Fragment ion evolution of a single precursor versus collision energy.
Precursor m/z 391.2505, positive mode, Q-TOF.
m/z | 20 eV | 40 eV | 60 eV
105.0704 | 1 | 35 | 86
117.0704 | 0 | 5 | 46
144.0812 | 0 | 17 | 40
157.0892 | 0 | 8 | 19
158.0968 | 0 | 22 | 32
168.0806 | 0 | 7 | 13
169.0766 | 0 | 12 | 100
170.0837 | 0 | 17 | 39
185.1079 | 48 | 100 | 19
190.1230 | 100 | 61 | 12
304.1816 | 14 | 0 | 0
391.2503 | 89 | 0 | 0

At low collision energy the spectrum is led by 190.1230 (C12H16NO+); at high energy, 169.0766 (C11H9N2+) takes over.
Precursor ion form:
[M+H]+
Formula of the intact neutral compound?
C24H30N4O
Which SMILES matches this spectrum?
Cc1ccc(CNCc2ccccc2CN2CCC(O)C2)c(-c2cnn(C)c2)c1
Identify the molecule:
1-({2-[({[4-methyl-2-(1-methyl-1H-pyrazol-4-yl)phenyl]methyl}amino)methyl]phenyl}methyl)pyrrolidin-3-ol
